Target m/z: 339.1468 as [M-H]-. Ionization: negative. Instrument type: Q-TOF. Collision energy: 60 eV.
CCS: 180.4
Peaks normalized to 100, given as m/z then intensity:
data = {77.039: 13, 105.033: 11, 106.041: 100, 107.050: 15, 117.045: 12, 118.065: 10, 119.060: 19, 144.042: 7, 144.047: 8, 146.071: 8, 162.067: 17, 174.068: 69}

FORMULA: C18H20N4O3
FRAGMENTS: 174.068 C9H8N3O-; 162.067 C8H8N3O-; 107.050 C7H7O-; 105.033 C7H5O-; 77.039 C6H5-
SMILES: COc1ccccc1CC(=O)NCc1c(C)nc2cc(=O)[nH]n2c1C
